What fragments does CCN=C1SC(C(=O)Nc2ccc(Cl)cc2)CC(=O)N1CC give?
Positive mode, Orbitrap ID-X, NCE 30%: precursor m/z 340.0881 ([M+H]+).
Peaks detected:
LARGE [above 30% of base peak]	133.0793, 185.0381, 185.0743, 213.0694, 340.0882
MEDIUM [5-30%]	46.0651, 99.0916, 100.0756, 126.0549, 157.0430, 208.0162
SMALL [below 5%]	180.0213
